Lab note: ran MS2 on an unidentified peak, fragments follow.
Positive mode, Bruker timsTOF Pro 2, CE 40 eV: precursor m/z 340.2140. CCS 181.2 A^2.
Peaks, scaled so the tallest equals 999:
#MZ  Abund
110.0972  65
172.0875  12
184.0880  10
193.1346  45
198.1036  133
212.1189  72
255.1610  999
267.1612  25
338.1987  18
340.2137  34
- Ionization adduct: [M+H]+
- Best-fit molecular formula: C19H25N5O
- Report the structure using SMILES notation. CCN1CCC(N2CCC(c3nc(-c4ccccc4)n[nH]3)CC2)C1=O
